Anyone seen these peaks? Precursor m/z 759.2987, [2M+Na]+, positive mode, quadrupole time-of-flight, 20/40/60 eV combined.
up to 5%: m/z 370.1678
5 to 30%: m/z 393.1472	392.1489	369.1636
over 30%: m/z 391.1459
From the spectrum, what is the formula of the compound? C21H24N2O2S.
